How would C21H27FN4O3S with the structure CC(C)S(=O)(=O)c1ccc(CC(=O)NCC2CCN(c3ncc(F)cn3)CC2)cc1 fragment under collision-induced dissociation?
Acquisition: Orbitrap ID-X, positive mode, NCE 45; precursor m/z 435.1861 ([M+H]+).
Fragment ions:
strong (>30%): 194.109 [C10H13FN3+] 192.093 [C10H11FN3+]
medium (5-30%): 126.046 [C5H5FN3+] 107.049 [C7H7O+] 96.081 [C6H10N+] 140.062 [C6H7FN3+] 209.120 98.096 [C6H12N+]
weak (<5%): 139.021 [C7H7OS+] 165.001 [C8H5O2S+] 197.063 [C10H13O2S+]
